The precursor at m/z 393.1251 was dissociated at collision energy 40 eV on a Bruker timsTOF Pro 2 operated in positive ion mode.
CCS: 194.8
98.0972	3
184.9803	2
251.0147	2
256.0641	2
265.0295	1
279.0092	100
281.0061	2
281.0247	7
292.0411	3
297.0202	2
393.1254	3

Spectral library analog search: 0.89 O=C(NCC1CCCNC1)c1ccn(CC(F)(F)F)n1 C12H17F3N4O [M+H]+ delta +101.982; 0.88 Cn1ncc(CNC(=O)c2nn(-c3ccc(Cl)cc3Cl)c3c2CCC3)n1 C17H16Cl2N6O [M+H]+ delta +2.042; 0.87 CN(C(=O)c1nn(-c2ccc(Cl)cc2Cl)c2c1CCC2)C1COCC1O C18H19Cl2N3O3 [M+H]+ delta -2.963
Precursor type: [M+H]+
Monoisotopic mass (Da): 392.1171
Assigned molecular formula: C19H22Cl2N4O
SMILES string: Clc1ccc(-n2nc(C(=O)N3CCC(C)(CN)C3)c3c2CCC3)c(Cl)c1
